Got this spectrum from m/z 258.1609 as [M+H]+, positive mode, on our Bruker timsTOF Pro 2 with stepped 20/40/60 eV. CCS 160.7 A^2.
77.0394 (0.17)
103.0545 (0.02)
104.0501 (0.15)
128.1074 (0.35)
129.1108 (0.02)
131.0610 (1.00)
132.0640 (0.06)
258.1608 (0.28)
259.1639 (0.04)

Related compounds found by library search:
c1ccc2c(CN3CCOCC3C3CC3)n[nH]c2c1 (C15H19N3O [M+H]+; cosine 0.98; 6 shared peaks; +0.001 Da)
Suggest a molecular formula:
C15H19N3O
To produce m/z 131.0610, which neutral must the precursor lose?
C7H13NO
Any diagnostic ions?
77.0394 = phenyl
What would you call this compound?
rac-3-{[(4aR,7aS)-octahydrofuro[3,4-b]pyridin-1-yl]methyl}-1H-indazole
Report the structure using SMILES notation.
c1ccc2c(CN3CCCC4COCC43)n[nH]c2c1
